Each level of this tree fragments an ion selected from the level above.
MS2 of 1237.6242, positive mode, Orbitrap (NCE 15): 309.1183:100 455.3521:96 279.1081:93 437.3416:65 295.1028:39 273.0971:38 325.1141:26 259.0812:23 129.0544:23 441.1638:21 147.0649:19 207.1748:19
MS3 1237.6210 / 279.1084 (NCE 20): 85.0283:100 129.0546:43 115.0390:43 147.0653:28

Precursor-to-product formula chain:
C59H97O27+, minus C48H78O19 gives C11H19O8+
Adduct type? [M+H]+. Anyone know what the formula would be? C59H96O27. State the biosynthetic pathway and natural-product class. Terpenoids / Triterpenoids. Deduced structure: CC1OC(OC2C(CO)OC(OCC3OC(OC(=O)C45CCC(C)(C)CC4C4=CCC6C7(C)CCC(OC8OCC(O)C(OC9OC(CO)C(O)C(O)C9O)C8O)C(C)(CO)C7CCC6(C)C4(C)CC5)C(O)C(O)C3O)C(O)C2O)C(O)C(O)C1O. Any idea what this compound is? leiyemudanoside B.
